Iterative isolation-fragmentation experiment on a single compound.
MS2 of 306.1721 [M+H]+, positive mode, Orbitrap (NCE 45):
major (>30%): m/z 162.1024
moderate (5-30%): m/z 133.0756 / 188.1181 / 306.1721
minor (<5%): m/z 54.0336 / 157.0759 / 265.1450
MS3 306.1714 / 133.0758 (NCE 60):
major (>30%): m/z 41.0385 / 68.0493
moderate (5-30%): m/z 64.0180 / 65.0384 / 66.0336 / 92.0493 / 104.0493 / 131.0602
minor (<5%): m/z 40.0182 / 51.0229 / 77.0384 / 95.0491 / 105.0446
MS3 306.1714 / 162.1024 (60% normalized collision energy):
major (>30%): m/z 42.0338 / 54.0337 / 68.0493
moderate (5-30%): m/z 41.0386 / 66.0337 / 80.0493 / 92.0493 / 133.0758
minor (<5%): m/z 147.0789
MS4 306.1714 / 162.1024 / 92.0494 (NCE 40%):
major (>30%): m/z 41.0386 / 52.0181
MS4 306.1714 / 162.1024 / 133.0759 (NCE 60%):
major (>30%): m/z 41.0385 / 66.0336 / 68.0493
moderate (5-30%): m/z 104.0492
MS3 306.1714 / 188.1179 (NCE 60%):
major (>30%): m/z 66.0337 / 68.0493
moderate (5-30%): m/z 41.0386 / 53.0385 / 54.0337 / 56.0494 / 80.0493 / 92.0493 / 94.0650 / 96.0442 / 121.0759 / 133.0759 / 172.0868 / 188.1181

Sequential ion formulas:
C18H20N5+, minus C10H11N3 gives C8H9N2+
C18H20N5+, minus C9H8N2 gives C9H12N3+, minus CH3N gives C8H9N2+
C18H20N5+, minus C7H6N2 gives C11H14N3+
- What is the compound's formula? C18H19N5
- Can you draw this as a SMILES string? Cc1cc(N2CC(n3cnc4ccccc43)C2)nc(C2CC2)n1
